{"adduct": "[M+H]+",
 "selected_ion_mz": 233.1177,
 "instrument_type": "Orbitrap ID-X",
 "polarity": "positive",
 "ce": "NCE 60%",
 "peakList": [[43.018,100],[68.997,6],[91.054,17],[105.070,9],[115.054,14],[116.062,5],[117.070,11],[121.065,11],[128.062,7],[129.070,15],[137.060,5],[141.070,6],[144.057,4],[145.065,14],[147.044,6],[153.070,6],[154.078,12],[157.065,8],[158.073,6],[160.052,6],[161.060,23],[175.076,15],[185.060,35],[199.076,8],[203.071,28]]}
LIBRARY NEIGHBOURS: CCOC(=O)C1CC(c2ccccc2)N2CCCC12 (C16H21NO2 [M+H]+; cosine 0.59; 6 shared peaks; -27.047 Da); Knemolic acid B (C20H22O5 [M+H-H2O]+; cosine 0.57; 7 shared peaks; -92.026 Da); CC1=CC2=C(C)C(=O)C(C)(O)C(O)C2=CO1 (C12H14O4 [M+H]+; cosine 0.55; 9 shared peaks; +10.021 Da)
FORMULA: C14H16O3
DIAGNOSTIC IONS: 91.054 = benzyl/tropylium
RDBE: 7
CLASS: Benzopyrans / 1-benzopyrans
NP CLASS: Terpenoids; Meroterpenoids; Merohemiterpenoids
GROUPS: ketone, methoxy, benzene ring
NAME: Encecalin
SMILES: COc1cc2c(cc1C(C)=O)C=CC(C)(C)O2
REPORTED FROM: Encelia farinosa, Tithonia diversifolia, Helianthella quinquenervis, among others
